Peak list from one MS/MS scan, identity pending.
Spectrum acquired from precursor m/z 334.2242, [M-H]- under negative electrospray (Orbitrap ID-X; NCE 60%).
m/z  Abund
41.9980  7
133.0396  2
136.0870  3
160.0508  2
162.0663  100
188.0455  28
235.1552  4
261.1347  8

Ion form [M-H]-; neutral M computed as 334.2242 + 1.0073 = 335.2315.
5 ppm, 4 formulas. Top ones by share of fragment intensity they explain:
C17H37NOS2 -0.5 ppm, 5%
C12H30ClN9 +0.6 ppm, 4%
C17H29N5O2 -1.9 ppm, 82%
C16H33NO6 +2.1 ppm, 5%
The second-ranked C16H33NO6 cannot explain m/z 162.0663, whereas C17H29N5O2 assigns it as C8H8N3O-.
Best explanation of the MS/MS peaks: C17H29N5O2 (-1.9 ppm, RDBE 6).
Proposed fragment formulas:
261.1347 C13H17N4O2-, loss of diethylamine (C4H11N)
235.1552 C12H19N4O-, loss of C5H9NO
188.0455 C9H6N3O2-, loss of C8H22N2
162.0663 C8H8N3O-, loss of C9H20N2O
41.9980 CNO-, loss of C16H28N4O; cyanate
Candidate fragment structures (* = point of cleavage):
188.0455 *C(=O)Nc1cc(NC(*)=O)c(C)nc1C
Spectrum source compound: CCN(CC)C(=O)Nc1cc(NC(=O)N(CC)CC)c(C)nc1C, C17H29N5O2.
